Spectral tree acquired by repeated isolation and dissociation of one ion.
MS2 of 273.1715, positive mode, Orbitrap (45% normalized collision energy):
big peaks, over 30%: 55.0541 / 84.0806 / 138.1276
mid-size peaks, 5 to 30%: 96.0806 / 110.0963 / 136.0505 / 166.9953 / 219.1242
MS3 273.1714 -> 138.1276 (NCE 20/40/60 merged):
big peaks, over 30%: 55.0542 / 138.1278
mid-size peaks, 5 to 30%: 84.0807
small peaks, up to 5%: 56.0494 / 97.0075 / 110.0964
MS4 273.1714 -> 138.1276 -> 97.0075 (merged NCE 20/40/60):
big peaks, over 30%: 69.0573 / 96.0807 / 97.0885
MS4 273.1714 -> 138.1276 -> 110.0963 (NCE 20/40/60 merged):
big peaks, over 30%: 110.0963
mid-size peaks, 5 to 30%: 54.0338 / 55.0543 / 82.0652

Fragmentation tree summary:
C15H21N4O+ -(C6H5N3O)-> C9H16N+ -(CH15N)-> C8H+
C15H21N4O+ -(C6H5N3O)-> C9H16N+ -(C2H4)-> C7H12N+
Question: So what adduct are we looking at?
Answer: [M+H]+
Question: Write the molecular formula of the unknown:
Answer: C15H20N4O
Question: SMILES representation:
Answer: O=c1[nH]c2cccnc2n1C1CCCN(CC2CC2)C1
